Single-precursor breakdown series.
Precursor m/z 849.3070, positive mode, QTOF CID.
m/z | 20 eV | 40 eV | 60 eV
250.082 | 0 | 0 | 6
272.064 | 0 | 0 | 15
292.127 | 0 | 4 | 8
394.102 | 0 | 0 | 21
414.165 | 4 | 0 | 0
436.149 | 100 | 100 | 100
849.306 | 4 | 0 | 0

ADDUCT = [2M+Na]+
FRAGMENTS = 436.149 C21H23N3NaO6+, 394.102 C18H17N3NaO6+, 272.064 C11H11N3NaO4+
FORMULA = C21H23N3O6
SMILES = CC1=C(C(=O)OC(C)C)C(c2ccc3c(c2)OCO3)c2c(n(C)c(=O)n(C)c2=O)N1
